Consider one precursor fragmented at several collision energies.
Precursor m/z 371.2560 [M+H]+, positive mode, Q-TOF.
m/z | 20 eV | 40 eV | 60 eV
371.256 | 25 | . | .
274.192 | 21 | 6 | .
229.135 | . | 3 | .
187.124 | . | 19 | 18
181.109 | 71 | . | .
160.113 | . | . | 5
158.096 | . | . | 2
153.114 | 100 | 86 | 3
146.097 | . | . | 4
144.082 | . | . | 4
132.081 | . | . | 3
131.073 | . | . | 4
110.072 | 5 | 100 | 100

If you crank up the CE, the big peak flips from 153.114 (C7H13N4+) to 110.072 (C5H8N3+).
Q: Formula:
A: C20H30N6O
Q: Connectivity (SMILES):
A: Cc1cccc(N2CCN(C(=O)CN(C)Cc3nnc(C)n3C)CC2)c1C
